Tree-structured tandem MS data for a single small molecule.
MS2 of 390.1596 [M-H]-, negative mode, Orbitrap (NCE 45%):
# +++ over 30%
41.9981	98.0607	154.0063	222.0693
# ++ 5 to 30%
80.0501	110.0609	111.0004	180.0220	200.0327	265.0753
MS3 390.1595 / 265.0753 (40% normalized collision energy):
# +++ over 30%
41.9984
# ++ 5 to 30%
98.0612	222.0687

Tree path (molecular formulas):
C20H25ClN3O3-, minus C7H11NO gives C13H14ClN2O2-
- Suggest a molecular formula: C20H26ClN3O3
- Any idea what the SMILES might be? CC(C)N1CC(NC(=O)C2CCCN(C(=O)c3ccc(Cl)cc3)C2)CC1=O
